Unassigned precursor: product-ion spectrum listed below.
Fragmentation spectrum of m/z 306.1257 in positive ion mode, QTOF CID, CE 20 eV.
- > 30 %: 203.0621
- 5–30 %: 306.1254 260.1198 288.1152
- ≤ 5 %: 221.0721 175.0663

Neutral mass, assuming [M+H]+: 306.1257 - 1.0073 = 305.1184 Da.
With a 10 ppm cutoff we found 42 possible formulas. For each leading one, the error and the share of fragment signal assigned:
C16H20NO3P +1.1 ppm, 100%
C15H16FN3O3 +2.8 ppm, 100%
C9H17FN7O2P +6.2 ppm, 100%
C8H13F2N9O2 +7.9 ppm, 100%
C10H19N5O4S +8.7 ppm, 100%
The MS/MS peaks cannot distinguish C15H16FN3O3 from C16H20NO3P. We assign C15H16FN3O3 (+2.8 ppm error, RDBE 9).
Here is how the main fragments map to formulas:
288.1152 C15H15FN3O2+, loss of water (H2O)
260.1198 C14H15FN3O+, loss of formic acid (or H2O + CO) (CH2O2)
203.0621 C11H8FN2O+, loss of C4H9NO2
Confirmed: Cc1nc2cc(F)cc(C(=O)N(C)C(C)C(=O)O)c2nc1C (C15H16FN3O3).
